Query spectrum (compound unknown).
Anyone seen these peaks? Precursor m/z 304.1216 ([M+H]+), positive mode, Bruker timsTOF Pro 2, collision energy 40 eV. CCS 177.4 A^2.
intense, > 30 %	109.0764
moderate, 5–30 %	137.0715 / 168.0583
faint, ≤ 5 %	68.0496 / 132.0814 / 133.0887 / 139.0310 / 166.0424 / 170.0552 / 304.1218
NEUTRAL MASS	303.1138
PRECURSOR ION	C16H19ClN3O+
FRAGMENTS	168.0583 C9H11ClN+, 137.0715 C7H9N2O+, 109.0764 C6H9N2+, 68.0496 C4H6N+
FORMULA	C16H18ClN3O
RDBE	9
GROUPS	amide, benzene ring, pyrazole, aryl chloride
SMILES	Cc1n[nH]c(C)c1CC(=O)N1CCc2cccc(Cl)c2C1
